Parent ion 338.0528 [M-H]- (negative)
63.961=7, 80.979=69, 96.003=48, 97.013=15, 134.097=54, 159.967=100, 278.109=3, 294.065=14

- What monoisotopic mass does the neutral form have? 339.0599
- Composition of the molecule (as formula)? C15H17NO4S2
- Unsaturation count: 8
- What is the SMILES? Cc1cc(S(=O)(=O)N(C)c2cccc(C)c2C)sc1C(=O)O
- Instrument: Bruker timsTOF Pro 2
- Collision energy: 40 eV
- Collision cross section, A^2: 250.6
